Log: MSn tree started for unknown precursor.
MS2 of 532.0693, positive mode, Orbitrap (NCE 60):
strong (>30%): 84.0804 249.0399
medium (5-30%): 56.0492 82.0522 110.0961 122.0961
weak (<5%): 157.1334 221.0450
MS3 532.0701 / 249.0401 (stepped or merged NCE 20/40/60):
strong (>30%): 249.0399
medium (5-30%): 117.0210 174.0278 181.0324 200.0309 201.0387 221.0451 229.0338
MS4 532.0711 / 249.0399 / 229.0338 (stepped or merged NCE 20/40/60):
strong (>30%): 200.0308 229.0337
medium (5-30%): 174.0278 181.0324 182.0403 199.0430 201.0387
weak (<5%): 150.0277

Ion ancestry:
C21H22F3IN3O2+, minus C8H16IN2O gives C13H6F3NO+, minus FH gives C13H5F2NO+
ADDUCT: [M+H]+
FORMULA: C21H21F3IN3O2
CLASS: Benzoic acids and derivatives
SMILES: O=C(c1ccc(F)c(F)c1Nc1ccc(I)cc1F)N1CC(O)(C2CCCCN2)C1
NAME: Cobimetinib
